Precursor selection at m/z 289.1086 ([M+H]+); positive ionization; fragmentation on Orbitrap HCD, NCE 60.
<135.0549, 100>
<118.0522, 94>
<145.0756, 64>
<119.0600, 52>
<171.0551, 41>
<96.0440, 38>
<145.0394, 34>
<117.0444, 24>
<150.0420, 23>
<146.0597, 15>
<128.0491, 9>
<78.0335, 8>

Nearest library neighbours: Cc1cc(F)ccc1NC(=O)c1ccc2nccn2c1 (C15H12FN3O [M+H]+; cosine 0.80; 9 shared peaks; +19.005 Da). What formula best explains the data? C17H12N4O. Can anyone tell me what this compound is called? N-(quinolin-3-yl)imidazo[1,2-a]pyridine-6-carboxamide. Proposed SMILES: O=C(Nc1cnc2ccccc2c1)c1ccc2nccn2c1.
